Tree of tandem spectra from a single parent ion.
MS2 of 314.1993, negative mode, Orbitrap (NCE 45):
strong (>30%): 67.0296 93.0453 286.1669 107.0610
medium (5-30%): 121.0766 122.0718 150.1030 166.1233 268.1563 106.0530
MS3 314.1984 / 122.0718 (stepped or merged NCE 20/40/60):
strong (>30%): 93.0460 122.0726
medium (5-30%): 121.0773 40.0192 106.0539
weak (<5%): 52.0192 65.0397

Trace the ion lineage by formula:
C17H24N5O-, minus C11H16N2O gives C6H8N3-
Adduct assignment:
[M-H]-
Anyone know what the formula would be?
C17H25N5O
Elucidated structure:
OC1CC(Cn2cccn2)CC1NCc1cc(C2CCC2)[nH]n1
